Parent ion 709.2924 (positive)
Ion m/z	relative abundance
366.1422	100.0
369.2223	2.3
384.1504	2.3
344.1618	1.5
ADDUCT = [2M+Na]+
NEUTRAL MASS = 343.1532
FORMULA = C18H21N3O4
INSTRUMENT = Bruker timsTOF Pro 2
COLLISION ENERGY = stepped 20/40/60 eV
